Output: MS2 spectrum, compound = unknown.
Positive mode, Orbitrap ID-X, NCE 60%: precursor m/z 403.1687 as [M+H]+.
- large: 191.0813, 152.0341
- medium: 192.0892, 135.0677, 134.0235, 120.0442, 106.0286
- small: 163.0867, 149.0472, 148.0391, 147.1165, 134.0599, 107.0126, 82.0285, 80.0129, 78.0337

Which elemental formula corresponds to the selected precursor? C21H27N2O4S+
Which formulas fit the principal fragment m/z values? 192.0892 C10H12N2O2+; 191.0813 C10H11N2O2+; 148.0391 C8H6NO2+; 135.0677 C8H9NO+; 134.0235 C7H4NO2+; 120.0442 C7H6NO+; 106.0286 C6H4NO+; 78.0337 C5H4N+
Neutral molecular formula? C21H26N2O4S
Rings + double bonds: 10
Which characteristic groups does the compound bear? lactam, aniline nitrogen, sulfonamide, benzene ring
SMILES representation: Cc1c(C)c(C)c(S(=O)(=O)Nc2ccc3c(c2)C(=O)N(C)CCO3)c(C)c1C
